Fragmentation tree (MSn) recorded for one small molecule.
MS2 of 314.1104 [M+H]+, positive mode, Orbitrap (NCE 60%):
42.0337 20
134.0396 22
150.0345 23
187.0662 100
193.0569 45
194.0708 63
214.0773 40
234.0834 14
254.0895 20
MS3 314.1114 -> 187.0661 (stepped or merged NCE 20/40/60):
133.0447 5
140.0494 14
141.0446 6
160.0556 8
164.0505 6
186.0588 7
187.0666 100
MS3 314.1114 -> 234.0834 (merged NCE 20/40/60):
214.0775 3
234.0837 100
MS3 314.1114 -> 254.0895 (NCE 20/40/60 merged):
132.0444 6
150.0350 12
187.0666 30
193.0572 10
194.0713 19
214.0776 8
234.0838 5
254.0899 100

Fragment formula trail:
C14H15F3N3O2+ -(C2H5FO2)-> C12H10F2N3+
C14H15F3N3O2+ -(C2H4O2)-> C12H11F3N3+
Which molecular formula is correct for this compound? C14H14F3N3O2. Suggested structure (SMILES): COC(C(=O)Nc1cnn(C)c1)c1ccccc1C(F)(F)F.
